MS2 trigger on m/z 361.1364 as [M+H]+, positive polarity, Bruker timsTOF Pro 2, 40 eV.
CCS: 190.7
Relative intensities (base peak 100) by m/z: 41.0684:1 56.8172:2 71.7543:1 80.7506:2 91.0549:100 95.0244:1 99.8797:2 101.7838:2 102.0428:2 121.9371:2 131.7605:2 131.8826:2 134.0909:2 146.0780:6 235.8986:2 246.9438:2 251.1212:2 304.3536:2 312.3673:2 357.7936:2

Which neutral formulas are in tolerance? C19H18F2N2O3 (+1.6 ppm), C27H17F (-6.4 ppm), C10H22ClFN6O5 (-9.2 ppm), C16H28Cl2F2S (+9.6 ppm); 96 CHNOPSFCl formulas within 10 ppm. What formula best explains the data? C19H18F2N2O3. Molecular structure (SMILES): O=C(c1cccc(N2CCOC2=O)c1)N(Cc1ccccc1)CC(F)F.
